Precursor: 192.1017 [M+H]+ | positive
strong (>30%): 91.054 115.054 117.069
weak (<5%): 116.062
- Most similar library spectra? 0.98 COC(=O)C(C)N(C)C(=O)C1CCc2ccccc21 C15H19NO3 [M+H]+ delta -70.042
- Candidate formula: C11H13NO2
- Structural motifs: carboxylic acid; secondary amine; benzene ring
- What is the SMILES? O=C(O)CNC1Cc2ccccc2C1
- Instrument: Orbitrap ID-X
- Collision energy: 60% (normalized)
